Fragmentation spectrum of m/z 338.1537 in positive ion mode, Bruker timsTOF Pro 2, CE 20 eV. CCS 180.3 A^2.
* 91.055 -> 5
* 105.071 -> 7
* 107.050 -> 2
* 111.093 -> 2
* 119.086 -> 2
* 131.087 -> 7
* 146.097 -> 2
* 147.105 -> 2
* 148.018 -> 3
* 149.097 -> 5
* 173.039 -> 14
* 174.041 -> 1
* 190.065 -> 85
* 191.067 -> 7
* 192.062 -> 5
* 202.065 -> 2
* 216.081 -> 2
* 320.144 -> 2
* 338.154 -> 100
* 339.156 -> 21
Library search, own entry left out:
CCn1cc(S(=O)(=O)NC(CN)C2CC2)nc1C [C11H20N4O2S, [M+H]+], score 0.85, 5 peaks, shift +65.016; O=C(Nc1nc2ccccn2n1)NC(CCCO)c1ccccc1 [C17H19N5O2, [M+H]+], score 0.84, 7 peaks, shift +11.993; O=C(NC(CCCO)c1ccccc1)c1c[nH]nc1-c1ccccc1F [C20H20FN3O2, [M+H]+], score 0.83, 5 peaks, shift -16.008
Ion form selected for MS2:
[M+H]+
Which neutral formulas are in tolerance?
C24H19NO (-0.7 ppm), C16H23N3O3S (+1.2 ppm), C19H19F4N (+3.1 ppm), C9H20FN9O2S (+5.8 ppm); 46 CHNOPSFCl formulas within 10 ppm
Suggest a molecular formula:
C16H23N3O3S
Give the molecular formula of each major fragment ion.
131.087 C10H11+; 105.071 C8H9+; 91.055 C7H7+
Enter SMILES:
CC(c1ccccc1)C(CO)NS(=O)(=O)c1cn(C(C)C)cn1
